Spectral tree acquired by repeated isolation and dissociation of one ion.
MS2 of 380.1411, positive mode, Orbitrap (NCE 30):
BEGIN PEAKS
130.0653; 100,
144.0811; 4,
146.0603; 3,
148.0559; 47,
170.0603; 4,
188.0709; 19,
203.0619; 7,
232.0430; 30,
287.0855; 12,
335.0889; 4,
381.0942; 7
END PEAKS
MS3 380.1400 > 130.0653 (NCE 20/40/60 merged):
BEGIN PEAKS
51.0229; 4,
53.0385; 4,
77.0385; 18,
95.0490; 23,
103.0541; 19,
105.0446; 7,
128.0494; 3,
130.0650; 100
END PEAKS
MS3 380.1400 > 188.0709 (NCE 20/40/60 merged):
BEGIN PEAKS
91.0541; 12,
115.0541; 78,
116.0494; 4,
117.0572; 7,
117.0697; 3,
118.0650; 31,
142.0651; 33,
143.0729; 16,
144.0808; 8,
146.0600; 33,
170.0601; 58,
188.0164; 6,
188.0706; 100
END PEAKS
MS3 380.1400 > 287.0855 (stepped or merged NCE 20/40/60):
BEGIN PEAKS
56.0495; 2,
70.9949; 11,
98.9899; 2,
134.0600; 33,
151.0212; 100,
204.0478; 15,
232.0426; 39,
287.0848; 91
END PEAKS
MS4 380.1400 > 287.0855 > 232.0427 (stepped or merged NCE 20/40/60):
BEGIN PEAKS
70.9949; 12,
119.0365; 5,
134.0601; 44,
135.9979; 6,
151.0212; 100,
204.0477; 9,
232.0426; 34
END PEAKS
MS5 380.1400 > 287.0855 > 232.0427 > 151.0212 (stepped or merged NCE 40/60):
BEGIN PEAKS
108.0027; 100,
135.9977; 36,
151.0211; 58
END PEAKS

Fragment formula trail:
C21H19FN3O3+ -(C12H11FN2O3)-> C9H8N+
C21H19FN3O3+ -(C10H9FN2O)-> C11H10NO2+
adduct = [M+H]+
formula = C21H18FN3O3
smiles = O=C(Cn1ccc2ccc(F)cc21)NC(Cc1c[nH]c2ccccc12)C(=O)O
